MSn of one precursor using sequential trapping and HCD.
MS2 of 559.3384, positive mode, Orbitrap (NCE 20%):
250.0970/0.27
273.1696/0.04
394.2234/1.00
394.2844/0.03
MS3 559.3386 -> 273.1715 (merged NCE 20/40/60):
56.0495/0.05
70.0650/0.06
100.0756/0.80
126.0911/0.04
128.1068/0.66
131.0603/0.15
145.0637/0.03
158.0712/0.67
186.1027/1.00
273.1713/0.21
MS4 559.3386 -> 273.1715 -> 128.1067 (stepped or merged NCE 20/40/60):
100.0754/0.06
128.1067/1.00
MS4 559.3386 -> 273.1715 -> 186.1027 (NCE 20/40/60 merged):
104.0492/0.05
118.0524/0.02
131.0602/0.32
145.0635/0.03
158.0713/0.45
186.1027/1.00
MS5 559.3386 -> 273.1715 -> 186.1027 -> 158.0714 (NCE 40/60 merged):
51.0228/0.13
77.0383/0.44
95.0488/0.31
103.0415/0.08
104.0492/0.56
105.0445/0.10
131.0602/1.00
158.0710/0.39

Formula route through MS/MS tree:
C32H43N6O3+ -(C17H22N2O2)-> C15H21N4O+ -(C8H7N3)-> C7H14NO+
Question: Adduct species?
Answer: [M+H]+
Question: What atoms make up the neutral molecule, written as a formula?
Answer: C32H42N6O3
Question: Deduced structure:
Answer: Cc1ccc(CCCO)c(NCc2ccc3nc(NCCCN4CCOCC4)n(Cc4nc(C)ccc4O)c3c2)c1
